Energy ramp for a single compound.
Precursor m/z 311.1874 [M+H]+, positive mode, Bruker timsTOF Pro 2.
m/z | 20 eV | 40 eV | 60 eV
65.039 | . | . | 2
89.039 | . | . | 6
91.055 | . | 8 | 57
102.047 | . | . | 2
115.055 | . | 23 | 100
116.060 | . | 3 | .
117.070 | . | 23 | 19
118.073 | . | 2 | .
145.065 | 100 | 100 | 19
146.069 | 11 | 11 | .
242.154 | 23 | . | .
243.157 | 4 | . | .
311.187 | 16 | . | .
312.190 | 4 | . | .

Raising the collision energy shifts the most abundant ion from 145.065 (C10H9O+) to 115.055 (C9H7+).
Fragments	242.154 C16H20NO+, 145.065 C10H9O+, 117.070 C9H9+, 115.055 C9H7+, 91.055 C7H7+
Formula	C18H22N4O
Smiles	O=C(c1cccc(C2CC2)c1)N1CCC(Cn2cnnc2)CC1
